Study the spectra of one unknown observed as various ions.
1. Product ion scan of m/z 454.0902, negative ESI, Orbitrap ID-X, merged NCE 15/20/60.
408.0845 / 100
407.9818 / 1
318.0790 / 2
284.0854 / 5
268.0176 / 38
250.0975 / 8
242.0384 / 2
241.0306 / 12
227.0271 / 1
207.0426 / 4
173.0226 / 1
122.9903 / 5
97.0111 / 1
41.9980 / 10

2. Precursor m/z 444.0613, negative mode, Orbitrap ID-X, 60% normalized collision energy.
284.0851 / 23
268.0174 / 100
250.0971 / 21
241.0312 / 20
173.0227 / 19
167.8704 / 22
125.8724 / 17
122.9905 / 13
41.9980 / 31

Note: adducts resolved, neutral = 409.0920 from 454.0902 as [M+HCOO]-, 409.0919 from 444.0613 as [M+Cl]-.
formula	C21H19N3O2S2
fragments	from the [M+HCOO]- precursor, 408.0845 C21H18N3O2S2-, 284.0854 C15H14N3OS-, 268.0176 C13H6N3O2S-, 250.0975 C15H12N3O-, 41.9980 CNO-
smiles	CC(C)N1C(=O)c2cccnc2Sc2cc(NC(=O)Cc3ccsc3)ccc21
name	N-(6-isopropyl-5-oxo-5,6-dihydropyrido[2,3-b][1,5]benzothiazepin-9-yl)-2-(3-thienyl)acetamide
